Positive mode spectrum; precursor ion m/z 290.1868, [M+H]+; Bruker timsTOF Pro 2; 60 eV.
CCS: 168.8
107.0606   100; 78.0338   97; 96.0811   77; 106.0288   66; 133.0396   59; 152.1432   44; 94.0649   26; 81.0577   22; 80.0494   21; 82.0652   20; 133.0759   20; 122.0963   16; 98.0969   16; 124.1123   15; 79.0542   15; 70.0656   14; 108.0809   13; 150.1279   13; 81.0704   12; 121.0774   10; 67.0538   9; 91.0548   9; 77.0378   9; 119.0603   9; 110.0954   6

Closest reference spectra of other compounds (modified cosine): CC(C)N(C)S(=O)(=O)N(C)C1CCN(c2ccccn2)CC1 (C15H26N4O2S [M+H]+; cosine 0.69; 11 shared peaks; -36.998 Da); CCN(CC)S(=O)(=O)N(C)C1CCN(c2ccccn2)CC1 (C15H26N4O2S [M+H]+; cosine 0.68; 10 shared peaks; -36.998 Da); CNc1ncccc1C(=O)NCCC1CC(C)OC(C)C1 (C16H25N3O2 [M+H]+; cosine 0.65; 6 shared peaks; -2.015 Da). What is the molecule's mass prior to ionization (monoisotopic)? 289.1790. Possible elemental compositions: C9H23N9S (-0.7 ppm), C16H23N3O2 (+1.7 ppm), C11H23F4N3O (+6.2 ppm); 9 CHNOPSFCl formulas within 10 ppm. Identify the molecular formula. C16H23N3O2. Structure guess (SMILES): CN1CCC(C2CCN(c3ncccc3C(=O)O)C2)CC1.
